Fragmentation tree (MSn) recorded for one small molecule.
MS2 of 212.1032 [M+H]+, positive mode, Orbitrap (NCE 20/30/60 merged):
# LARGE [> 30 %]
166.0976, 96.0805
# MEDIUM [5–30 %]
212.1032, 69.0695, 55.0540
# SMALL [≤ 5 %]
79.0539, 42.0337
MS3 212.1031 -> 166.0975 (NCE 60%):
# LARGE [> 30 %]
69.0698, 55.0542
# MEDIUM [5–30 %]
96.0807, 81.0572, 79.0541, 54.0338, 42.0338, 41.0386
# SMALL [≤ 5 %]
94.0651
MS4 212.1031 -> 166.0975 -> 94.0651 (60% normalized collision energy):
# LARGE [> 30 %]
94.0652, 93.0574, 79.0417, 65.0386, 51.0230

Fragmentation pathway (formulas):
C9H14N3O3+ -(CH2O2)-> C8H12N3O+
Question: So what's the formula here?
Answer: C9H13N3O3
Question: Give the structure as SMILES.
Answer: C1CCCn2c(nn(CC(=O)O)c2=O)C1
